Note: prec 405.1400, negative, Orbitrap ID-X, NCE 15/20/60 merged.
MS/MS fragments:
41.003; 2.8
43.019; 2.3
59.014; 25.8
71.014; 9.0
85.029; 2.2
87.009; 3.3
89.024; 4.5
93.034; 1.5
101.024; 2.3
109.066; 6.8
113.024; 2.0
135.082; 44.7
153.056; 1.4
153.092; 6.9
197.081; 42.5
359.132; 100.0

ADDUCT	[M+HCOO]-
FORMULA	C16H24O9
CLASS	Terpene glycosides
NP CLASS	Terpenoids; Monoterpenoids; Iridoids monoterpenoids
SMILES	CC1CCC2C(C(=O)O)=COC(OC3OC(CO)C(O)C(O)C3O)C12
